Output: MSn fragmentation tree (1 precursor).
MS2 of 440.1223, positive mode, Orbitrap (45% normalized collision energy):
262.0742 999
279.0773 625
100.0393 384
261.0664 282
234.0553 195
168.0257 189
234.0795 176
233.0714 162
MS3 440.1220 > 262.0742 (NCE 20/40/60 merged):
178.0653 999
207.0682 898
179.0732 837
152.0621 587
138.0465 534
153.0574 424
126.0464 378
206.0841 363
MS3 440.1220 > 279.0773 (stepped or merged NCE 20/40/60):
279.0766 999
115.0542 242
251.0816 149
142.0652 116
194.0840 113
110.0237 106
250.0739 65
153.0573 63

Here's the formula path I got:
C23H17F3N3O3+ -(C7H7F3NO)-> C16H10N2O2+
C23H17F3N3O3+ -(C7H6F3N)-> C16H11N2O3+
adduct: [M+H]+
formula: C23H16F3N3O3
smiles: O=C(Nc1cccc(C(F)(F)F)c1)c1cccc2cc(Oc3cc(CO)ncn3)ccc12
